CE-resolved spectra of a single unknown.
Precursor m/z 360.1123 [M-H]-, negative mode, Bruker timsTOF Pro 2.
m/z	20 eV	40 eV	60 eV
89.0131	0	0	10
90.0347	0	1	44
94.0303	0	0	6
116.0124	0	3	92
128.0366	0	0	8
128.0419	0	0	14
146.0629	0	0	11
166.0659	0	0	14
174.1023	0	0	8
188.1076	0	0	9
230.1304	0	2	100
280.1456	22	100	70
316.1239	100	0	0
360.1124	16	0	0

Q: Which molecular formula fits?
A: C18H20ClN3O3
Q: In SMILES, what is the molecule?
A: C1CCCCC1c1nn(C)cc1C(=O)Nc1ccc(Cl)c(C(=O)O)c1
